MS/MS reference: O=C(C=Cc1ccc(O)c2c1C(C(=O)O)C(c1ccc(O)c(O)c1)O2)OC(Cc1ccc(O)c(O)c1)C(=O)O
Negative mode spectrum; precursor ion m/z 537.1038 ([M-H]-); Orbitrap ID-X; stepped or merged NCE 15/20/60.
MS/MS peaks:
Mz 72.993, rel_int 7, ion C2HO3-
Mz 109.029, rel_int 37, ion C6H5O2-
Mz 123.045, rel_int 4, ion C7H7O2-
Mz 135.045, rel_int 10, ion C8H7O2-
Mz 157.029, rel_int 4, ion C10H5O2-
Mz 159.045, rel_int 8, ion C10H7O2-
Mz 173.024, rel_int 4, ion C10H5O3-
Mz 175.040, rel_int 2, ion C10H7O3-
Mz 179.035, rel_int 4, ion C9H7O4-
Mz 185.024, rel_int 23, ion C11H5O3-
Mz 186.032, rel_int 7, ion C11H6O3-
Mz 197.045, rel_int 3, ion C9H9O5-
Mz 295.060, rel_int 100, ion C17H11O5-
Mz 313.070, rel_int 8, ion C17H13O6-
Mz 493.112, rel_int 43, ion C26H21O10-
